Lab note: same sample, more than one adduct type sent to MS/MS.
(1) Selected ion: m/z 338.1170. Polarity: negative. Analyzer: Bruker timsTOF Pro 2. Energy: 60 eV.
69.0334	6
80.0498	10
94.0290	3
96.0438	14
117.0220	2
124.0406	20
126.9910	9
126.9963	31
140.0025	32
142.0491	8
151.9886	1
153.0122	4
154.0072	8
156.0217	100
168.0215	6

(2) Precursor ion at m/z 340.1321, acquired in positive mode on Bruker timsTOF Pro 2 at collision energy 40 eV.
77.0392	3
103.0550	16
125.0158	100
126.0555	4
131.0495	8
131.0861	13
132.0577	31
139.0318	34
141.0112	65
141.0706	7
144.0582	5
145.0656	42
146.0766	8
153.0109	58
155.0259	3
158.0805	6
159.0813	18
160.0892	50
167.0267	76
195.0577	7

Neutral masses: 339.1243 from 338.1170 as [M-H]-, 339.1248 from 340.1321 as [M+H]+.
- Suggest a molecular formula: C17H22ClNO4
- For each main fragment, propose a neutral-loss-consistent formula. from the [M+H]+ precursor, 167.0267 C9H8ClO+, 153.0109 C8H6ClO+, 145.0656 C10H9O+, 141.0112 C7H6ClO+, 125.0158 C7H6Cl+
- Annotation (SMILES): O=C(O)C1(O)CCN(Cc2cc(Cl)ccc2OCC2CC2)CC1
